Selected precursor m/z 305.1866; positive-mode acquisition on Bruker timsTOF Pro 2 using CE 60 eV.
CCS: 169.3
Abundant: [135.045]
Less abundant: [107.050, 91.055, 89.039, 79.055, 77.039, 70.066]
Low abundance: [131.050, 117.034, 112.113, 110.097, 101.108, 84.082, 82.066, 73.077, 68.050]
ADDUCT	[M+H]+
NEUTRAL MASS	304.1787
PRECURSOR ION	C17H25N2O3+
FRAGMENTS	135.045 C8H7O2+, 107.050 C7H7O+, 79.055 C6H7+, 77.039 C6H5+, 70.066 C4H8N+
DIAGNOSTIC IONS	91.055 = benzyl/tropylium, 77.039 = phenyl, 70.066 = pyrrolinium (proline/pyrrolidine immonium)
FORMULA	C17H24N2O3
RDBE	7
GROUPS	carboxylic acid, amide, tertiary amine, benzene ring, pyrrolidine
SMILES	CC(C)N1CCC(N(C)C(=O)Cc2cccc(C(=O)O)c2)C1
